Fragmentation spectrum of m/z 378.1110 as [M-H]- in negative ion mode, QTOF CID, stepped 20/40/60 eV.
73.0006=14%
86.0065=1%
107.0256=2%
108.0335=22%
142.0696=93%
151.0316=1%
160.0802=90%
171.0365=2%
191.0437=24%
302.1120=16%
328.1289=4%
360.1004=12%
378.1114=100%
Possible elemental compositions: C15H20F3N3O3S (+1.4 ppm), C15H26ClN3O2S2 (+7.3 ppm), C11H22ClF3N5O2P (+8.2 ppm), C19H20F2NO3P (+8.9 ppm), C11H25NO11S (+9.1 ppm); 126 CHNOPSFCl formulas within 10 ppm
Identify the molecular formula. C15H20F3N3O3S
Can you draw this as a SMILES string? CC1(C)CCN(C(=O)Nc2ccc(OCC(F)(F)F)nc2)CCS1=O
Any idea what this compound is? 7,7-dimethyl-1-oxo-N-[6-(2,2,2-trifluoroethoxy)pyridin-3-yl]-1lambda4,4-thiazepane-4-carboxamide
